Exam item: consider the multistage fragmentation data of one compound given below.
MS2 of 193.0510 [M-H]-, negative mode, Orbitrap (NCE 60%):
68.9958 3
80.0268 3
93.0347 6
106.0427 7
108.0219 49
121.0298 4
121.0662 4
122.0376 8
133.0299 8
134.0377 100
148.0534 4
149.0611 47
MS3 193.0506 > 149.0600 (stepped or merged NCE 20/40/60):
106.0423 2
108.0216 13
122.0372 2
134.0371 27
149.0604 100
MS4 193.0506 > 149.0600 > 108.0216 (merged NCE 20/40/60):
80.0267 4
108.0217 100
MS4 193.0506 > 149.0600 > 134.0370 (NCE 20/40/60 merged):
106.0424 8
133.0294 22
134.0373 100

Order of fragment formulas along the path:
C10H9O4- -(CO2)-> C9H9O2- -(C3H5)-> C6H4O2-
C10H9O4- -(CO2)-> C9H9O2- -(CH3)-> C8H6O2-
- State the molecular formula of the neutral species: C10H10O4
- Assigned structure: c1ccc2c(c1O)OCC(C(=O)O)C2
